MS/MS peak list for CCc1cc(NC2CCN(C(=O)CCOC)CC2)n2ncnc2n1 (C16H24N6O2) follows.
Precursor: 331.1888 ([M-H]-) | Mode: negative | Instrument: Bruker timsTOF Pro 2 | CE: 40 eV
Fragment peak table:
83.0358 (98), 120.0568 (39), 121.0521 (39, C5H5N4-), 134.0619 (44, C8H8NO-), 161.0710 (239), 161.0829 (94, C8H9N4-), 162.0783 (973, C7H8N5-), 188.0927 (116, C9H10N5-), 216.1269 (23, C11H14N5-), 245.1517 (999, C12H17N6-), 299.1623 (917, C15H19N6O-)
CCS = 194.3
